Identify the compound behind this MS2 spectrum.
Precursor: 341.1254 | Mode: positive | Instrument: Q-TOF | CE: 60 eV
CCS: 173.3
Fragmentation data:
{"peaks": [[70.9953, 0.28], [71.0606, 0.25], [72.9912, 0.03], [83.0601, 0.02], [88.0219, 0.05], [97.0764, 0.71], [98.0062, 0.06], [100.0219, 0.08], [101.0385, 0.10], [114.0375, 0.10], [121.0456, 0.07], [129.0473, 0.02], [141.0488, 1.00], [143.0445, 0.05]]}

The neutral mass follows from [M+H]+ as 341.1254 - 1.0073 = 340.1181 Da.
Taking C15H18F2N4OS from the 70 candidates at 10 ppm (+3.5 ppm error, RDBE 8).
Breaking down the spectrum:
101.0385 C8H5+, loss of C7H14F2N4OS
100.0219 C4H6NS+, loss of C11H13F2N3O
98.0062 C4H4NS+, loss of C11H15F2N3O
71.0606 C3H7N2+, loss of C12H12F2N2OS
Note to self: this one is CN(C)c1nc(CNC(=O)NCCc2c(F)cccc2F)cs1, C15H18F2N4OS.
